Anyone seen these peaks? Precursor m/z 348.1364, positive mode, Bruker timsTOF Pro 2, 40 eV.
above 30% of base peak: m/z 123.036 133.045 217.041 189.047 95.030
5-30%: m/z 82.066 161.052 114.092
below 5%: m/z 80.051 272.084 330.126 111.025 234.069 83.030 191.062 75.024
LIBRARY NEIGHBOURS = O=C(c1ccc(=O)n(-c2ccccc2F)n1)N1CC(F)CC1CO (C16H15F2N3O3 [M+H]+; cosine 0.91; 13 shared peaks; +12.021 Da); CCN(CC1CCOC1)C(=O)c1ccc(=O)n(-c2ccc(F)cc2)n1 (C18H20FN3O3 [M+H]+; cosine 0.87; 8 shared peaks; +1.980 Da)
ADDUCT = [M+H]+
NEUTRAL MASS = 347.1281
CANDIDATE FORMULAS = C13H25F3NO2PS (-1.3 ppm), C12H28Cl2N3O2P (-1.4 ppm), C17H18FN3O4 (+2.8 ppm), C11H20F3N3O6 (-3.7 ppm); 74 CHNOPSFCl formulas within 10 ppm
FORMULA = C17H18FN3O4
PRECURSOR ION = C17H19FN3O4+
SMILES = c1cccc(F)c1-n1nc(C(=O)N2CC(OC)CC2CO)ccc1=O
